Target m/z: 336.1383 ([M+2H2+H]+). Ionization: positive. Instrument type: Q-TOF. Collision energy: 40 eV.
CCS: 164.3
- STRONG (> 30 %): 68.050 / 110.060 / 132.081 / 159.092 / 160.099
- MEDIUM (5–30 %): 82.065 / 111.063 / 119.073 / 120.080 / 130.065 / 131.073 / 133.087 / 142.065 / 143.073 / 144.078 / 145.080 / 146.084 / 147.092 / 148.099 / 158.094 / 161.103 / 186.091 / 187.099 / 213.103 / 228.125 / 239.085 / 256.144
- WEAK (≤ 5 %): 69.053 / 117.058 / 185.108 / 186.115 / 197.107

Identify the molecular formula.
C16H17N3O3S
Any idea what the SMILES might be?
NS(=O)(=O)c1ccc(C(=O)NC2CCc3ccccc3C2)nc1
